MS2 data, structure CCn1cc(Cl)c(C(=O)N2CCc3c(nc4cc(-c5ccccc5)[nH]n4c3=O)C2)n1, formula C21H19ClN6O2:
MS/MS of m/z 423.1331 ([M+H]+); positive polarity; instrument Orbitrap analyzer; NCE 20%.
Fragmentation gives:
strong (>30%): 423.1327 [C21H20ClN6O2+]
medium (5-30%): 175.0268
weak (<5%): 157.0161 [C6H6ClN2O+] 47.0133
